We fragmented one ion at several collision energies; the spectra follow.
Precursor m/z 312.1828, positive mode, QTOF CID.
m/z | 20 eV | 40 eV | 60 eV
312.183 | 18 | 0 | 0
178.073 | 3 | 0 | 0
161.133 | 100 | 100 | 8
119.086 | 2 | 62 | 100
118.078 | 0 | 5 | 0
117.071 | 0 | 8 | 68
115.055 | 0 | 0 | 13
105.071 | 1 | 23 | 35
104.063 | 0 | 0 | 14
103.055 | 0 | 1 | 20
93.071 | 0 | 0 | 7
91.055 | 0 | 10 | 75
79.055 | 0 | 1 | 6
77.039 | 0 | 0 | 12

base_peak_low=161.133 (C12H17+); base_peak_high=119.086 (C9H11+)
{"adduct": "[M+H]+", "fragments": "161.133 C12H17+, 119.086 C9H11+, 117.071 C9H9+, 115.055 C9H7+, 105.071 C8H9+, 104.063 C8H8+, 103.055 C8H7+, 91.055 C7H7+", "formula": "C17H21N5O", "smiles": "CC(C)Cc1ccc(C(C)NC(=O)Cn2cnnc2C#N)cc1"}
